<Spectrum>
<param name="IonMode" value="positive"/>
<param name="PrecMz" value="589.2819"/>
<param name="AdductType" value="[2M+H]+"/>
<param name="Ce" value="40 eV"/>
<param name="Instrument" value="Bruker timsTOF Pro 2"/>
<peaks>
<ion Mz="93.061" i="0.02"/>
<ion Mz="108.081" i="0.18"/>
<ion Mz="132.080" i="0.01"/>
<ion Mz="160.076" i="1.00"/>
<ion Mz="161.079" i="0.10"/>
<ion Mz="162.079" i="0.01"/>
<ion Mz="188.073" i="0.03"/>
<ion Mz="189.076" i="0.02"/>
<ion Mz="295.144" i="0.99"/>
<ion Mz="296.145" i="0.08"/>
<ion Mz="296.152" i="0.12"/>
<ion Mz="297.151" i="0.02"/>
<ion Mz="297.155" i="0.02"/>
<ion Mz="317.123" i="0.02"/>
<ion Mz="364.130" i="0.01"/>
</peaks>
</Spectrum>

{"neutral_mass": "294.1368", "formula": "C18H18N2O2", "fragments": "295.144 C18H19N2O2+, 160.076 C10H10NO+, 108.081 C7H10N+", "groups": "amide; lactam; benzene ring", "smiles": "CN(C(=O)C1CC(=O)N(C)c2ccccc21)c1ccccc1"}
